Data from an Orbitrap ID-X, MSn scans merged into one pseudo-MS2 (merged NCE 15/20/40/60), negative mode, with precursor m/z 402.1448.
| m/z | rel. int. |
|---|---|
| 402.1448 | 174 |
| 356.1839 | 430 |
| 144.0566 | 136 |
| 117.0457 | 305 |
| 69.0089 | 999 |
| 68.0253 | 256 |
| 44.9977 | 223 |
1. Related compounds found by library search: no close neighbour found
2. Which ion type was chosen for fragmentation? [M+Cl]-
3. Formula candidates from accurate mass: C18H21N7O2 (-0.7 ppm), C20H24F3NO2 (-1.4 ppm), C16H30ClNO6 (-2.1 ppm); 29 CHNOPSFCl formulas within 5 ppm
4. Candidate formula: C18H21N7O2
5. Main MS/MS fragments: 144.0566 C8H6N3-; 69.0089 C2HN2O-; 68.0253 C2H2N3-
6. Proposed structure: O=C(NCC1CCCN(Cc2ncon2)C1)c1cccc(-n2cncn2)c1
